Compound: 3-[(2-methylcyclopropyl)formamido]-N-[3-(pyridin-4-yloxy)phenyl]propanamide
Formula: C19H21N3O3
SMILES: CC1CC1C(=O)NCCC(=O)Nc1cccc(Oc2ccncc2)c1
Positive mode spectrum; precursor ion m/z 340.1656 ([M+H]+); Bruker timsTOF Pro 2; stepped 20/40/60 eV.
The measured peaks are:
S (30-100%)	340.1658 [C19H22N3O3+]; 187.0874 [C11H11N2O+]; 154.0868 [C8H12NO2+]; 83.0492 [C5H7O+]
M (5-30%)	258.1240 [C14H16N3O2+]; 241.0977 [C14H13N2O2+]; 186.0790 [C11H10N2O+]; 112.0761 [C6H10NO+]; 96.0445 [C5H6NO+]
W (0-5%)	229.0982 [C13H13N2O2+]; 223.0876 [C14H11N2O+]; 213.0661 [C12H9N2O2+]; 185.0720 [C11H9N2O+]; 170.0606 [C11H8NO+]
